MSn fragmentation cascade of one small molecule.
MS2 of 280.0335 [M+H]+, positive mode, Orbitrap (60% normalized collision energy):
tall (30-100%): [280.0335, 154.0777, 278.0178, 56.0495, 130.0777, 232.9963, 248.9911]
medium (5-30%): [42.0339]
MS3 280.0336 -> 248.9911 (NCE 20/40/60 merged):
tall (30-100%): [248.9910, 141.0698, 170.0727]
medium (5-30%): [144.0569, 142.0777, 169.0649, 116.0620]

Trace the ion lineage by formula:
C13H15BrNO+ -(CH5N)-> C12H10BrO+
Provide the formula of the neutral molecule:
C13H14BrNO
Connectivity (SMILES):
O=C1c2cc(Br)ccc2CC12CCNCC2
